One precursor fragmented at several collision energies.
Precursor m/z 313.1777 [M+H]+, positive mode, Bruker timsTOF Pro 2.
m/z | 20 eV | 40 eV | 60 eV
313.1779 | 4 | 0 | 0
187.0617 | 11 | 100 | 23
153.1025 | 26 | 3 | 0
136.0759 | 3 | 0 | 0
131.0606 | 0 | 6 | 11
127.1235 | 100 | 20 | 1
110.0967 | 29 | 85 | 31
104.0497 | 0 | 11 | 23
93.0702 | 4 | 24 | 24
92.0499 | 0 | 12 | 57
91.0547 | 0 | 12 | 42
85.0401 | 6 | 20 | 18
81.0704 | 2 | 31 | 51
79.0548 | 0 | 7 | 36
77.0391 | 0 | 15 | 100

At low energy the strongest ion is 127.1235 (C7H15N2+), but at high energy 77.0391 (C6H5+) outgrows it.
fragments: 187.0617 C9H7N4O+, 153.1025 C8H13N2O+, 131.0606 C8H7N2+, 127.1235 C7H15N2+, 110.0967 C7H12N+, 104.0497 C7H6N+, 93.0702 C7H9+, 92.0499 C6H6N+
formula: C16H20N6O
smiles: NC1CN(C(=O)Nc2cnn(-c3ccccc3)n2)CC12CCC2
